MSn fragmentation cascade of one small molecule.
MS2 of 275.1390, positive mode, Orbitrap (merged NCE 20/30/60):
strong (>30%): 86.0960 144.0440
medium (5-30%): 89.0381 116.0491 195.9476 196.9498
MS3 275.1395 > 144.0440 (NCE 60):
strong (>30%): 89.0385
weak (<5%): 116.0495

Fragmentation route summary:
C15H19N2O3+ -(C6H13NO2)-> C9H6NO+
Ionization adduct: [M+H]+. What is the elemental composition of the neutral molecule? C15H18N2O3. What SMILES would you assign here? CCCCC(NC(=O)c1cc2ccccc2[nH]1)C(=O)O.
